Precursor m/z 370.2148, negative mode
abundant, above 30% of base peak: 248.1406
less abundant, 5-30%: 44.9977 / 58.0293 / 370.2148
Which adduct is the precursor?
[M-H]-
What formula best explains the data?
C21H29N3O3
Major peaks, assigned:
248.1406 C13H18N3O2-, 58.0293 C2H4NO-
Resolved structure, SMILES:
c1cccc(CCNC(=O)C23CC(CNC(C)=O)(C2)OC32CCNCC2)c1
Instrument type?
Orbitrap ID-X
Which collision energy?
NCE 20%
